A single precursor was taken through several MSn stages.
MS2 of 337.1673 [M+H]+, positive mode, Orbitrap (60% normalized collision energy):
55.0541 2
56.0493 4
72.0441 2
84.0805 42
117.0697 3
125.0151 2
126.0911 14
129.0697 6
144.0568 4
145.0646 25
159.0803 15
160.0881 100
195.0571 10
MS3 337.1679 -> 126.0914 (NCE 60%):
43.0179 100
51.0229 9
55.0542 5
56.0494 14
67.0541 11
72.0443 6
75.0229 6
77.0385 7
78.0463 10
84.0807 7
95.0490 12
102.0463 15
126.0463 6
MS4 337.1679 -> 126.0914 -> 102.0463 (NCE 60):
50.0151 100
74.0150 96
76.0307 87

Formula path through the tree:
C18H26ClN2O2+ -(C11H14ClNO)-> C7H12NO+
Formula: C18H25ClN2O2
Smiles: COc1ccc2c(c1Cl)C(NC1CCN(C(C)=O)CC1)CCC2
